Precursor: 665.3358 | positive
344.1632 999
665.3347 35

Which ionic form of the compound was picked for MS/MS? [2M+Na]+
Monoisotopic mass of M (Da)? 321.1729
Chemical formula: C21H23NO2
MS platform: Bruker timsTOF Pro 2
CE: 20/40/60 eV combined
CCS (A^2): 275.0
